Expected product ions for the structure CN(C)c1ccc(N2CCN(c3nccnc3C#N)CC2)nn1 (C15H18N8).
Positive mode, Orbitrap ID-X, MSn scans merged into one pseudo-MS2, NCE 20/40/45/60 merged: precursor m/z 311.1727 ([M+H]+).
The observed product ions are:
122.071 25 C6H8N3+
124.087 13 C6H10N3+
137.082 8 C6H9N4+
147.066 29 C7H7N4+
150.102 11 C8H12N3+
165.113 58 C8H13N4+
188.093 27 C9H10N5+
311.173 100 C15H19N8+
